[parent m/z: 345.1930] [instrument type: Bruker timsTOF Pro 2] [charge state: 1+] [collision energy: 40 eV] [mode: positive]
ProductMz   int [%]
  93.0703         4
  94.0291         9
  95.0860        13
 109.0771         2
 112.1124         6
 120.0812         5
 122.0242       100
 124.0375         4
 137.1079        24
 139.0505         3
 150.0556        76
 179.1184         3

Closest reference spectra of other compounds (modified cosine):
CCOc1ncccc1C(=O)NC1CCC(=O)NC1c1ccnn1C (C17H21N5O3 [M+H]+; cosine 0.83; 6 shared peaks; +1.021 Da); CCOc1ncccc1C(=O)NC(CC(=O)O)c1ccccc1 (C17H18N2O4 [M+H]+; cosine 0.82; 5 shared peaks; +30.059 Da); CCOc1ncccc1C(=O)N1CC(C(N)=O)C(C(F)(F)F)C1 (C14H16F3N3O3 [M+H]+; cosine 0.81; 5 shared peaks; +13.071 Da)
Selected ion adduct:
[M+H]+
What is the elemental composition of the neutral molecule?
C18H24N4O3
Annotated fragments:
150.0556 C8H8NO2+; 137.1079 C8H13N2+; 122.0242 C6H4NO2+; 95.0860 C7H11+; 94.0291 C5H4NO+
Give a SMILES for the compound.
CCOc1ncccc1C(=O)NC1(c2noc(C)n2)CCCCCC1
